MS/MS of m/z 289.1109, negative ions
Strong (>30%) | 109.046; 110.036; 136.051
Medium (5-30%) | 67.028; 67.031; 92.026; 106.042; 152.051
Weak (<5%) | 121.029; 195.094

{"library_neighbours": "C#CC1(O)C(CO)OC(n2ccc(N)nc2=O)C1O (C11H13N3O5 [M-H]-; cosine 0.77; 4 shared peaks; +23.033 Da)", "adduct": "[M-H]-", "candidate_formulas": "C14H15FN4O2 (+0.9 ppm), C9H18F4N4S (-2.3 ppm), C8H21Cl2FN6 (-2.4 ppm); 32 CHNOPSFCl formulas within 10 ppm", "formula": "C14H15FN4O2", "fragments": "136.051 C6H6N3O-; 110.036 C4H4N3O-; 109.046 C7H6F-", "name": "4-fluoro-2-methyl-N-{2-[(1H-pyrazol-5-yl)formamido]ethyl}benzamide", "smiles": "Cc1cc(F)ccc1C(=O)NCCNC(=O)c1ccn[nH]1", "instrument": "Bruker timsTOF Pro 2", "collision_energy": "40 eV", "ccs": "167.3"}
